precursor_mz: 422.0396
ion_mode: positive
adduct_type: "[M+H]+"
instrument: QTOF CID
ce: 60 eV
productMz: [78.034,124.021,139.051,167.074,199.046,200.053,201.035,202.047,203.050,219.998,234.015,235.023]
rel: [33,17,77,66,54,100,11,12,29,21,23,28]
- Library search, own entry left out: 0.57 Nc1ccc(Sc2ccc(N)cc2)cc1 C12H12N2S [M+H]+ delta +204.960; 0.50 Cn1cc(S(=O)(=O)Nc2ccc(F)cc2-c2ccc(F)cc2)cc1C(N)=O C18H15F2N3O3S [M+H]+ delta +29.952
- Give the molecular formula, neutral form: C18H16ClN3O3S2
- Assign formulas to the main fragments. 200.053 C12H10NS+, 124.021 C6H6NS+, 78.034 C5H4N+
- How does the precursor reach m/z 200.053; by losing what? C6H7ClN2O3S
- Proposed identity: 4-({2-[(4-chlorophenyl)sulfanyl]phenyl}sulfamoyl)-1-methyl-1H-pyrrole-2-carboxamide
- Output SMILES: Cn1cc(S(=O)(=O)Nc2ccccc2Sc2ccc(Cl)cc2)cc1C(N)=O
